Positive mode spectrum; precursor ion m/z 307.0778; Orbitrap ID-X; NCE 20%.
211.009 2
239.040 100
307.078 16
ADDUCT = [M+H]+
CANDIDATE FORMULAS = C14H15ClN4S (-0.2 ppm), C9H12F2N6O2S (-1.7 ppm), C17H8F2N4 (-3.9 ppm); 37 CHNOPSFCl formulas within 5 ppm
FORMULA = C14H15ClN4S
PRECURSOR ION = C14H16ClN4S+
FRAGMENTS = 239.040 C11H12ClN2S+
GROUPS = benzene ring; imidazole; thiazole; aryl chloride
SMILES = Cc1cc(Cl)cc2sc(NCCCn3ccnc3)nc12
